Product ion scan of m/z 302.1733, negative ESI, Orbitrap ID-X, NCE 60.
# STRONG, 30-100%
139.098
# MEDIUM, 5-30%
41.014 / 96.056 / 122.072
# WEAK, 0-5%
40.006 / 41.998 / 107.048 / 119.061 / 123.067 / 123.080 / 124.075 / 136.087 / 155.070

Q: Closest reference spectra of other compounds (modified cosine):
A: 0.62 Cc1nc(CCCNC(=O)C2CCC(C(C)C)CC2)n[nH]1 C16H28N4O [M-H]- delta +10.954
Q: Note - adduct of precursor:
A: [M-H]-
Q: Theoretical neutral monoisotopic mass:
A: 303.1808
Q: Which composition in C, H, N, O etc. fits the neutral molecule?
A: C14H21N7O
Q: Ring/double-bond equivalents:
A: 8
Q: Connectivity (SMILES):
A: CCc1nc(C(C)NC(=O)NC2CCCc3cn[nH]c32)n[nH]1
